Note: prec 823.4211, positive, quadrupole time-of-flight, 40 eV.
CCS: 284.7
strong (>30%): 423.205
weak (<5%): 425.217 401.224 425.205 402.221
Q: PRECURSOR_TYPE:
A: [2M+Na]+
Q: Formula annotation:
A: C26H28N2O2
Q: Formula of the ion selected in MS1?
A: C52H56N4NaO4+
Q: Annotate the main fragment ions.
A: 423.205 C26H28N2NaO2+
